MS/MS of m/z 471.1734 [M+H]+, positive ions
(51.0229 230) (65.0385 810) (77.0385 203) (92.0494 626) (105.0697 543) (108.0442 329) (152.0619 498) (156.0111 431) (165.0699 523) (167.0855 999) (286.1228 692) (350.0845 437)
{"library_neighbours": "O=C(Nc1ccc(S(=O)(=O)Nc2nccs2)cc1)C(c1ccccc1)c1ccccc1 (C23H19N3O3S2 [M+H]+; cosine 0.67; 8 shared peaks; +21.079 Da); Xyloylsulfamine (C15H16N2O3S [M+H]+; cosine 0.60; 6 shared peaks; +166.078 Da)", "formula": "C28H26N2O3S", "fragments": "286.1228 C20H16NO+, 167.0855 C13H11+, 92.0494 C6H6N+", "smiles": "c1ccccc1CCNS(=O)(=O)c1ccc(NC(=O)C(c2ccccc2)c2ccccc2)cc1", "name": "2,2-diphenyl-N-(4-{[(2-phenylethyl)amino]sulfonyl}phenyl)acetamide", "instrument": "Orbitrap ID-X, MSn scans merged into one pseudo-MS2", "collision_energy": "stepped or merged NCE 20/30/40/60"}
